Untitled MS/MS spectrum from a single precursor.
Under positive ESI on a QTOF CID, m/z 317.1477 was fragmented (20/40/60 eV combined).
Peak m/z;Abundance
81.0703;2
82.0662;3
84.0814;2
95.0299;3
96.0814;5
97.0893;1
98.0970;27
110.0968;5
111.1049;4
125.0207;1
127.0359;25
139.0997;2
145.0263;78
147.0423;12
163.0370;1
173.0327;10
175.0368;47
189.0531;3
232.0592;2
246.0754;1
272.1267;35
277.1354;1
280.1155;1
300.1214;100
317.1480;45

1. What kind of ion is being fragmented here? [M+H]+
2. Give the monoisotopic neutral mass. 316.1399
3. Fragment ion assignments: 300.1214 C15H17F3NO2+, 272.1267 C14H17F3NO+, 175.0368 C8H6F3O+, 145.0263 C7H4F3+, 98.0970 C6H12N+
4. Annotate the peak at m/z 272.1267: C14H17F3NO+
5. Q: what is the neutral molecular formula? C15H19F3N2O2
6. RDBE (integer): 6
7. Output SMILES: C1CN(C(=O)COc2cccc(C(F)(F)F)c2)C(C)CC1N
